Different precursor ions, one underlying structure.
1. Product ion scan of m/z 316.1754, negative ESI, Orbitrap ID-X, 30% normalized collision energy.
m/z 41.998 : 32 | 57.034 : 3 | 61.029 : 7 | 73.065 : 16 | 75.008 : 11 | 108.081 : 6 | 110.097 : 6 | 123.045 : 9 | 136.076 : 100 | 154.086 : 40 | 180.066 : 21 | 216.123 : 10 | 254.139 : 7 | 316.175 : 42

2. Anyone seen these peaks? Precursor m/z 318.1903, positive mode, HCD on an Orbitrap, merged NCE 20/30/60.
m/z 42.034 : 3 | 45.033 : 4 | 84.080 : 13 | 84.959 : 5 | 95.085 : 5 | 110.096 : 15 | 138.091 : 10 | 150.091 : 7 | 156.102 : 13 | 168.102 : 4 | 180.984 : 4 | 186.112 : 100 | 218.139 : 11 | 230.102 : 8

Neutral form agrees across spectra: 317.1827 from 316.1754 as [M-H]-, 317.1830 from 318.1903 as [M+H]+.
- Which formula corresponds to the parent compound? C15H27NO6
- Major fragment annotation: from the [M-H]- precursor, 180.066 C9H10NO3-; 154.086 C8H12NO2-; 136.076 C8H10NO-; 73.065 C4H9O-; 41.998 CNO-
- Proposed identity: Monomethyl auristatin E intermediate-2
- Structure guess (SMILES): COCOC(C(C)C(=O)O)C1CCCN1C(=O)OC(C)(C)C
